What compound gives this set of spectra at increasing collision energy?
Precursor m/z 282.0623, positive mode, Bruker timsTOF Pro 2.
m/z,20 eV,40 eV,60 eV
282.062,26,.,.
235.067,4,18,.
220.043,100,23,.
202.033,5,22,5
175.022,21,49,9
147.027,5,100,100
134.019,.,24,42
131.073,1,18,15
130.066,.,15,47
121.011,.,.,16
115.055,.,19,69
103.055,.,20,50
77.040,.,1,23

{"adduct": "[M+H]+", "formula": "C13H15NO2S2", "smiles": "COc1nsc(CO)c1-c1cccc(CSC)c1", "name": "(3-methoxy-4-{3-[(methylsulfanyl)methyl]phenyl}-1,2-thiazol-5-yl)methanol"}
